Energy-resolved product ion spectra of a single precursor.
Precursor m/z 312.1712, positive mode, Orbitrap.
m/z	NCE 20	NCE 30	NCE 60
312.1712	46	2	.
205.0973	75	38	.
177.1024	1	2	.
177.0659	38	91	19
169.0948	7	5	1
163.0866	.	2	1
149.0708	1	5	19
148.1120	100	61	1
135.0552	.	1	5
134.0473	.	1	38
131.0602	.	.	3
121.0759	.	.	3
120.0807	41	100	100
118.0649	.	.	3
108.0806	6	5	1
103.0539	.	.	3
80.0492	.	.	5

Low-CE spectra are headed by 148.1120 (C10H14N+); high-CE spectra are headed by 120.0807 (C8H10N+).
Adduct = [M+H]+
Fragments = 205.0973 C11H13N2O2+, 177.0659 C9H9N2O2+, 149.0708 C8H9N2O+, 148.1120 C10H14N+, 134.0473 C7H6N2O+, 120.0807 C8H10N+
Formula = C18H21N3O2
Smiles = CN(CCCNc1cccc2c1NC(=O)CO2)c1ccccc1
